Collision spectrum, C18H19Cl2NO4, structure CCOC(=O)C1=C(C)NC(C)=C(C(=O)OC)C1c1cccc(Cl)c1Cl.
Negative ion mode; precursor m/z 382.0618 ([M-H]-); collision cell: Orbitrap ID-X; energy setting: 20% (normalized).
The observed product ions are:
144.9613 100 C6H3Cl2-
188.9510 2
236.0919 23 C12H14NO4-
300.0429 3 C16H11ClNO3-
314.0596 2 C17H13ClNO3-
336.0180 2 C16H12Cl2NO3-
